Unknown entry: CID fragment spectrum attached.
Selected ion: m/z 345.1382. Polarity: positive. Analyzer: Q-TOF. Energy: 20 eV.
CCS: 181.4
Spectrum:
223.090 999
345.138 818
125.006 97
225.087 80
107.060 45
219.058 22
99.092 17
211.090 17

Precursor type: [M+H]+. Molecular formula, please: C17H20N4O2S. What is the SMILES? Cc1ccc(C(=O)N2CCN(CC(=O)Nc3ccncc3)CC2)s1.
